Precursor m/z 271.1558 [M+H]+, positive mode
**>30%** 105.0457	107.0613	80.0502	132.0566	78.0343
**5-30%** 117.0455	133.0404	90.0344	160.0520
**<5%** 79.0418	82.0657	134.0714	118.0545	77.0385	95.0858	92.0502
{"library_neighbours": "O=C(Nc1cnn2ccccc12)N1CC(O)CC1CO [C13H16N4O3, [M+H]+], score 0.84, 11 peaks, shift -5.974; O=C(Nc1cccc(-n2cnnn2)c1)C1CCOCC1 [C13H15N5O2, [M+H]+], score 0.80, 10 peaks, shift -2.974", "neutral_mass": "270.1481", "formula": "C15H18N4O", "fragments": "107.0613 C6H7N2+; 105.0457 C6H5N2+; 80.0502 C5H6N+", "rdbe": "9", "groups": "urea, pyridine, pyrazole", "smiles": "N(C(=O)NC1CC1C1CC1C)c1cnn2ccccc12", "instrument": "Bruker timsTOF Pro 2", "collision_energy": "60 eV", "ccs": "168.3"}
